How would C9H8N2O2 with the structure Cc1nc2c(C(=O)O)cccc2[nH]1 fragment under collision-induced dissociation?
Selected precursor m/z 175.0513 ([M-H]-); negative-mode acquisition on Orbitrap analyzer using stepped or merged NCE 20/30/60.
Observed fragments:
ProductMz Relative assignment
175.0509 0.35 C9H7N2O2-
162.0427 0.02 C8H6N2O2-
131.0609 1.00 C8H7N2-
130.0530 0.31 C8H6N2-
44.9977 0.07 CHO2-
